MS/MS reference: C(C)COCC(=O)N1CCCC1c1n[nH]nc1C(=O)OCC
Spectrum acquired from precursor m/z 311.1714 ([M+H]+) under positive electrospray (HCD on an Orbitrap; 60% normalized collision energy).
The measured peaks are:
ProductMz: 41.038 43.054 65.038 70.065 92.049 121.076 148.050 165.077
I(rel): 591 743 999 558 912 427 713 718
annotation: [C3H5+] [C3H7+] - [C4H8N+] [C6H6N+] - [C7H6N3O+] [C7H9N4O+]
